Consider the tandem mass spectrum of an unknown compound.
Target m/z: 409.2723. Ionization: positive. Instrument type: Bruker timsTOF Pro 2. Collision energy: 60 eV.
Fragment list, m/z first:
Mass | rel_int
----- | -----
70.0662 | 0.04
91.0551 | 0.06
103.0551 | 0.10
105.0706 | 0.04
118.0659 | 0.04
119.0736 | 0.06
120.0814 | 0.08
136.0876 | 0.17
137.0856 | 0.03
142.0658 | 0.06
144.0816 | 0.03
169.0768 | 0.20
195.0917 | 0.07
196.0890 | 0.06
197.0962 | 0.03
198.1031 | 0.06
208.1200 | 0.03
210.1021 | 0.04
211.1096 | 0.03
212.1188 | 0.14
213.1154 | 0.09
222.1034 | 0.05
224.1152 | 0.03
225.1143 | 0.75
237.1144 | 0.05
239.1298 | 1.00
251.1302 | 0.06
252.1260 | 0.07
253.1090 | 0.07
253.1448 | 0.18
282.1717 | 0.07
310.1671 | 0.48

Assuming [M+H]+, subtracting the adduct gives 409.2723 - 1.0073 = 408.2650 Da for the neutral.
Filtering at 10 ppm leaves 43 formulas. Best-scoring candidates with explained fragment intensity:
C23H32N6O +3.1 ppm, 98%
C19H37FN2O6 +3.6 ppm, 71%
C22H36N2O5 +6.4 ppm, 78%
C20H38F2N2O2S +6.9 ppm, 67%
Fragment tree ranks C23H32N6O first (+3.1 ppm, RDBE 11).
Sub-formulas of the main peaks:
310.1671 C17H20N5O+, loss of C6H13N
253.1448 C15H17N4+, loss of C8H16N2O
239.1298 C14H15N4+, loss of C9H18N2O
225.1143 C13H13N4+, loss of C10H20N2O
213.1154 C12H13N4+, loss of C11H20N2O
136.0876 C7H10N3+, loss of C16H23N3O
103.0551 C8H7+, loss of C15H26N6O
Everything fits CC1CCN(C(CNc2cc(N3CCN(C)C(=O)C3)ncn2)c2ccccc2)CC1, a C23H32N6O molecule.
